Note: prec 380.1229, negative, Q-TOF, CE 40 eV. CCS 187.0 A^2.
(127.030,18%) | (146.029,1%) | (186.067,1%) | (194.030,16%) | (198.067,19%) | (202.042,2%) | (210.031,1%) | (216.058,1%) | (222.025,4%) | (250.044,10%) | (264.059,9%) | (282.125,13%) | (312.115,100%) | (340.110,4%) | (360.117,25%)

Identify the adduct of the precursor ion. [M-H]-. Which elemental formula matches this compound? C18H18F3N3O3. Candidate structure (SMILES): c12ccc(C(=O)N(CC)Cc3occc3C)cc1n(CC(F)(F)F)c(=O)[nH]2.
